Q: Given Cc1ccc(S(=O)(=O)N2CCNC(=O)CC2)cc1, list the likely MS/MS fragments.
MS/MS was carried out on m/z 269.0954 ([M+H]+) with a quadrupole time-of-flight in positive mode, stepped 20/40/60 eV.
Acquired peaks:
Peak: 65.0387 / 8, Peak: 91.0547 / 100 [C7H7+], Peak: 97.0765 / 13 [C5H9N2+], Peak: 98.0606 / 65 [C5H8NO+], Peak: 139.0216 / 24 [C7H7OS+], Peak: 155.0167 / 18 [C7H7O2S+], Peak: 198.0592 / 22 [C9H12NO2S+], Peak: 215.0855 / 25 [C9H15N2O2S+], Peak: 227.0855 / 40 [C10H15N2O2S+], Peak: 251.0849 / 7 [C12H15N2O2S+], Peak: 252.0694 / 4 [C12H14NO3S+], Peak: 269.0950 / 31 [C12H17N2O3S+]
CCS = 160.1
